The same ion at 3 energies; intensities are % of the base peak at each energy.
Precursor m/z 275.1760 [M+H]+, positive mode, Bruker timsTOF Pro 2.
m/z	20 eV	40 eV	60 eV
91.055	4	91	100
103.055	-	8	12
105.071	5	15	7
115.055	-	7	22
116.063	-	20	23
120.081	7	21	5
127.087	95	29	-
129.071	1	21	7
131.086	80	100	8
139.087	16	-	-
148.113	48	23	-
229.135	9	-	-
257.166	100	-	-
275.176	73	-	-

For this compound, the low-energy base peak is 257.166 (C16H21N2O+) and the high-energy base peak is 91.055 (C7H7+).
Which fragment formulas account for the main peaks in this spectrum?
257.166 C16H21N2O+; 148.113 C10H14N+; 139.087 C7H11N2O+; 131.086 C10H11+; 129.071 C10H9+; 127.087 C6H11N2O+; 120.081 C8H10N+; 116.063 C9H8+
Predicted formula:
C16H22N2O2
Structure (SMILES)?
CC(C)(C#N)CC(=O)NCC(CCO)c1ccccc1
Compound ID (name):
3-cyano-N-(4-hydroxy-2-phenylbutyl)-3,3-dimethylpropanamide
